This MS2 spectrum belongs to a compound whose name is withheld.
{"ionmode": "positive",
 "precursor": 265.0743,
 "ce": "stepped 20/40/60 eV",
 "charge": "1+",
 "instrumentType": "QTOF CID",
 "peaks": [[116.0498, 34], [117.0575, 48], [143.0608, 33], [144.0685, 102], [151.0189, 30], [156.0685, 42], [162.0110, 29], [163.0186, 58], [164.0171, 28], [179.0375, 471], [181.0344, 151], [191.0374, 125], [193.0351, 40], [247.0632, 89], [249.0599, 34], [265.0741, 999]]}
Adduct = [M+H]+
Formula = C13H13ClN2O2
Smiles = O=C(O)CCCNc1ccnc2cc(Cl)ccc12
